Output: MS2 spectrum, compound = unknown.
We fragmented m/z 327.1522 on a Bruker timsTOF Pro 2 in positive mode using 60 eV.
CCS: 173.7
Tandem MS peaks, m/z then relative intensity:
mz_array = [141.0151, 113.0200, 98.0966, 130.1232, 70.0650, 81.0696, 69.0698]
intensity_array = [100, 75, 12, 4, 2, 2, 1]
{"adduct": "[M+H]+", "fragments": "141.0151 C7H3F2O+, 113.0200 C6H3F2+, 98.0966 C6H12N+", "formula": "C16H20F2N2O3", "rdbe": "7", "groups": "amide, methoxy, benzene ring, piperidine, aryl fluoride", "smiles": "COCC1CCCN(C(=O)CNC(=O)c2cc(F)cc(F)c2)C1", "name": "3,5-difluoro-N-{2-[3-(methoxymethyl)piperidin-1-yl]-2-oxoethyl}benzamide"}
